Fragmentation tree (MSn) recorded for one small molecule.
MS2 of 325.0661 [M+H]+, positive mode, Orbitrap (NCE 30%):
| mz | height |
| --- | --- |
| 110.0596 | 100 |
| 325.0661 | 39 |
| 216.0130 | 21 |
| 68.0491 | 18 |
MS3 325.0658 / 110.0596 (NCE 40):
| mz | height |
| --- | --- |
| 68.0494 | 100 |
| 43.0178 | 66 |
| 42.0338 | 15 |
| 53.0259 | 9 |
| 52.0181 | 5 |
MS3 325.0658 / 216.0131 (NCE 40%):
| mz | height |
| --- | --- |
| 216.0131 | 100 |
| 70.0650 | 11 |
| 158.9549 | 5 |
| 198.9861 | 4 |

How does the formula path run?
C13H18BrN4O+, minus C7H10BrN3 gives C6H8NO+
C13H18BrN4O+, minus C6H7NO gives C7H11BrN3+
FORMULA: C13H17BrN4O
SMILES: Cc1noc(C)c1CN1CC(Cn2cc(Br)cn2)C1
